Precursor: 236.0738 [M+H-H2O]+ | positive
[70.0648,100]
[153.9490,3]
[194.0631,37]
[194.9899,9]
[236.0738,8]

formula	C12H15NO3S
precursor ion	C12H14NO2S+
diagnostic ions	70.0648 = pyrrolinium (proline/pyrrolidine immonium)
rdbe	6
smiles	O=C(O)CC1CCCN1C(=O)Cc1ccsc1
instrument	Orbitrap ID-X
collision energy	NCE 20
